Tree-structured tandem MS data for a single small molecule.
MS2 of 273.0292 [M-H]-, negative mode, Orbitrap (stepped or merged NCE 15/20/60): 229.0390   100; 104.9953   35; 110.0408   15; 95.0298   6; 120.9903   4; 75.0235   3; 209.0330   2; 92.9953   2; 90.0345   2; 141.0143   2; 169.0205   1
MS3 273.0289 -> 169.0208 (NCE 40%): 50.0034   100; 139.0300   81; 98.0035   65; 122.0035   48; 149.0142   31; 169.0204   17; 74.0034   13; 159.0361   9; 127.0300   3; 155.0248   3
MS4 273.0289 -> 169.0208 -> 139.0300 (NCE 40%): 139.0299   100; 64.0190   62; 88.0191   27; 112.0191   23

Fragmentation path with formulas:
C11H5F4N2O2- -(CH3F3O2)-> C10H2FN2-
1. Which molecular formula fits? C11H6F4N2O2
2. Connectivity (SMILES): O=C(O)c1cnn(-c2ccccc2F)c1C(F)(F)F
